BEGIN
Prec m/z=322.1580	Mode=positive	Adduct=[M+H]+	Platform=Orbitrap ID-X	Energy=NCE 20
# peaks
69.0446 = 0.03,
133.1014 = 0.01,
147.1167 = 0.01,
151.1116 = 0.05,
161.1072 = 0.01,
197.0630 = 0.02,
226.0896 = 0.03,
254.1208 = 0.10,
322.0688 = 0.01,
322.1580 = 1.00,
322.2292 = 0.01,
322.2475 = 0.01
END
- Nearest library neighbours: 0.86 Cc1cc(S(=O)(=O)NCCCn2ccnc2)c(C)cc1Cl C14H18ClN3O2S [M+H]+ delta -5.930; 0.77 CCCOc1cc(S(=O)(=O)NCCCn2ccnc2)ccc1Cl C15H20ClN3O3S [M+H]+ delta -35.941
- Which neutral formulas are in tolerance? C14H25FNO4P (+0.6 ppm), C16H23N3O2S (-1.2 ppm), C10H22F3N3O5 (-1.3 ppm), C18H24ClNO2 (+3.6 ppm), C17H24NO3P (+4.2 ppm); 16 CHNOPSFCl formulas within 5 ppm
- Which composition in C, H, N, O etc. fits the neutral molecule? C16H23N3O2S
- Formula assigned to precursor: C16H24N3O2S+
- Top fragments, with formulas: 254.1208 C13H20NO2S+; 226.0896 C11H16NO2S+
- Any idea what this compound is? N-(3-Imidazol-1-yl-propyl)-2,3,5,6-tetramethyl-benzenesulfonamide
- Resolved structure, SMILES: c1c(C)c(C)c(S(=O)(=O)NCCCn2ccnc2)c(C)c1C
